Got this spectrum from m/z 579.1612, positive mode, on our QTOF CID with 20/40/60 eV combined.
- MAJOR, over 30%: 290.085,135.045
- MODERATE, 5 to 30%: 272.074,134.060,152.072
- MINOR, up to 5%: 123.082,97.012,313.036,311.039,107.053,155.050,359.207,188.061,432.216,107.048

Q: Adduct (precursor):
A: [2M+H]+
Q: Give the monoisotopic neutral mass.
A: 289.0773
Q: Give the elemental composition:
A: C15H15NO3S
Q: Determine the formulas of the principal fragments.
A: 290.085 C15H16NO3S+, 272.074 C15H14NO2S+, 152.072 C8H10NO2+, 135.045 C8H7O2+, 134.060 C8H8NO+
Q: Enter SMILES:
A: O=C(CCc1cccs1)NCc1ccc(C(=O)O)cc1
